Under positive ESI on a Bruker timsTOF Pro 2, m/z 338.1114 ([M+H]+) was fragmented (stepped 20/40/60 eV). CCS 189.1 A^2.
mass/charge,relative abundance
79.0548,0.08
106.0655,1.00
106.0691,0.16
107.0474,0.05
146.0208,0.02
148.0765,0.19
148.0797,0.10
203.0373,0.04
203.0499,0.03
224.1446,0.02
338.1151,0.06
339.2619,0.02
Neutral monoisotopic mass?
337.1038
Formula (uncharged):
C16H14F3N3O2
Formula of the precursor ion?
C16H15F3N3O2+
Fragment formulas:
106.0655 C7H8N+, 79.0548 C6H7+
Molecular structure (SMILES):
CC(=O)Nc1ccc(CNC(=O)c2ccc(C(F)(F)F)cn2)cc1
